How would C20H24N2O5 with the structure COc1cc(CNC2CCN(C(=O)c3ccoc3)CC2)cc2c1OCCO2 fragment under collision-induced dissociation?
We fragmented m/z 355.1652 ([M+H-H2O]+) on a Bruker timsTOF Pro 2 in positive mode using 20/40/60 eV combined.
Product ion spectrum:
77.039 8 C6H5+
91.054 16 C7H7+
105.070 2 C8H9+
106.042 2 C7H6O+
121.065 44 C8H9O+
129.070 3
133.065 5 C9H9O+
145.066 62 C10H9O+
151.076 100 C9H11O2+
157.065 9 C11H9O+
159.069 3 C10H9NO+
174.092 13 C11H12NO+
217.098 79
355.165 3 C20H23N2O4+
Collision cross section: 180.1
